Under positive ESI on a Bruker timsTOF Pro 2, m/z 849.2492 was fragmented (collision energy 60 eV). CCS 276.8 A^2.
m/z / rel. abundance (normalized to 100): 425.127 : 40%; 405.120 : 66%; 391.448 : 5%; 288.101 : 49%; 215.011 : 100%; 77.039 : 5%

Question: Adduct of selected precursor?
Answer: [2M+H]+
Question: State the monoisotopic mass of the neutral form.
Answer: 424.1203
Question: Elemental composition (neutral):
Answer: C19H22F2N4OS2
Question: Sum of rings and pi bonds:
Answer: 10
Question: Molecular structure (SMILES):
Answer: CCCCN(C(=O)c1cc2c(C(F)F)nn(C)c2s1)C1CCc2ncsc2C1
